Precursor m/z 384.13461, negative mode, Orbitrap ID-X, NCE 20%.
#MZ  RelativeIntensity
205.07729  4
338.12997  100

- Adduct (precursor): [M+HCOO]-
- Possible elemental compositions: C14H18F5N3O (-1.8 ppm), C22H17N3O (-2.2 ppm), C16H22ClF4N (-3.8 ppm); 23 CHNOPSFCl formulas within 5 ppm
- State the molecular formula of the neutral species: C22H17N3O
- Which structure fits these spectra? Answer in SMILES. Cc1cccc(NC(=O)c2cc(-c3ccncc3)nc3ccccc23)c1
